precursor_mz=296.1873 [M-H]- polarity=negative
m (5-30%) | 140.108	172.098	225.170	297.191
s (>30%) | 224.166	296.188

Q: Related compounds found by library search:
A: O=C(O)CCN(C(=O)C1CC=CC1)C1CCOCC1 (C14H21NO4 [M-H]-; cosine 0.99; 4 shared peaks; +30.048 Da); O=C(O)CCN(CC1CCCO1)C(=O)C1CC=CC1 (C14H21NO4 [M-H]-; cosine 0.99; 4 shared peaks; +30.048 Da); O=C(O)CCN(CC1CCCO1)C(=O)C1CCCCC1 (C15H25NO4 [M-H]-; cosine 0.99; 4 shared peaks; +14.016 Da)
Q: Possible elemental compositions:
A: C16H27NO4 (+1.9 ppm), C9H24FN7O3 (+7.1 ppm), C16H28ClN3 (-8.7 ppm); 11 CHNOPSFCl formulas within 10 ppm
Q: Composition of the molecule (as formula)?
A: C16H27NO4
Q: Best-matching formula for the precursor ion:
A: C16H26NO4-
Q: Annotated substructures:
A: carboxylic acid; amide
Q: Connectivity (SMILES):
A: CC1CCCC(C(=O)N(CCC(=O)O)CC2CCCO2)C1
Q: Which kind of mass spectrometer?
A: Bruker timsTOF Pro 2
Q: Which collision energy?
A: 20 eV
Q: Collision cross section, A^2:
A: 178.0
